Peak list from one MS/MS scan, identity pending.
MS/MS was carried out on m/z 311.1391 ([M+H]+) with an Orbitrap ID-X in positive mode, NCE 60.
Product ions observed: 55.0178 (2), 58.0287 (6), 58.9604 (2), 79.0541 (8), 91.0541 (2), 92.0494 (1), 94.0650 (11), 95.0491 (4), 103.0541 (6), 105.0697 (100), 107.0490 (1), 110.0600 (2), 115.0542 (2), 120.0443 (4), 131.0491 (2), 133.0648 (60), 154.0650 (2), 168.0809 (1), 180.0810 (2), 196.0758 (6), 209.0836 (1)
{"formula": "C18H18N2O3", "groups": "amide, benzene ring", "smiles": "CNC(=O)c1cccc(NC(=O)C2CCOc3ccccc32)c1"}
